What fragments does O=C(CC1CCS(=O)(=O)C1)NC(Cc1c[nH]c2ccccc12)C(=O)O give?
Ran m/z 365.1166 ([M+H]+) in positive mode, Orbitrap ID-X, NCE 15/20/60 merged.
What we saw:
319.1108/1.000 C16H19N2O3S+,133.0315/0.457 C5H9O2S+,159.0915/0.358 C10H11N2+,347.1057/0.269 C17H19N2O4S+,132.0806/0.221 C9H10N+,130.0650/0.215 C9H8N+,
146.0598/0.150,365.1162/0.148 C17H21N2O5S+,67.0540/0.116 C5H7+,161.0265/0.116 C6H9O3S+,69.0696/0.113 C5H9+,188.0704/0.108 C11H10NO2+,
170.0599/0.088 C11H8NO+,118.0649/0.068 C8H8N+,142.0649/0.064 C10H8N+,205.0971/0.046 C11H13N2O2+,158.0836/0.041 C10H10N2+,144.0805/0.036 C10H10N+,
160.0755/0.035 C10H10NO+,187.0865/0.032 C11H11N2O+
